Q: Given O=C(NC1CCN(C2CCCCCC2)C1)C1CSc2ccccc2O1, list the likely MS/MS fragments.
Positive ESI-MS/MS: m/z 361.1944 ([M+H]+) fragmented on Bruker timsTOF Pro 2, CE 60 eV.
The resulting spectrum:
Medium (5-30%): 133.011 [C8H5S+]	123.093 [C7H11N2+]	118.042 [C8H6O+]	87.093 [C4H11N2+]	70.067 [C4H8N+]. Strong (>30%): 151.022 [C8H7OS+]	141.103 [C7H13N2O+]	123.027 [C7H7S+].
CCS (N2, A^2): 188.8
